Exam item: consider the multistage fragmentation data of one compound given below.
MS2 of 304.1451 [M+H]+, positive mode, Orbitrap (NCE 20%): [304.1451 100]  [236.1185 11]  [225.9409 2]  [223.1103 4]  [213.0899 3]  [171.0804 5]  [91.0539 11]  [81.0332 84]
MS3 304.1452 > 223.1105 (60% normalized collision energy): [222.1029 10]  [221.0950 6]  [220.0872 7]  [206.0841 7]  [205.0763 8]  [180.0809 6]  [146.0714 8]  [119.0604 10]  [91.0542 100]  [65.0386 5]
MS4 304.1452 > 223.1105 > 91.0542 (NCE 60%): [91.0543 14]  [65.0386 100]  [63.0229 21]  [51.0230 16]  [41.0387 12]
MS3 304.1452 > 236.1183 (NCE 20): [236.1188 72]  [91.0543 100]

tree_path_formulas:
C19H18N3O+ -(C5H5O)-> C14H13N3+ -(C7H6N3)-> C7H7+
C19H18N3O+ -(C4H4O)-> C15H14N3+
Question: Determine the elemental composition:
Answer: C19H17N3O
Question: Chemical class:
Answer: Benzimidazoles
Question: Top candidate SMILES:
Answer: c1ccc(Cn2c(NCc3ccco3)nc3ccccc32)cc1
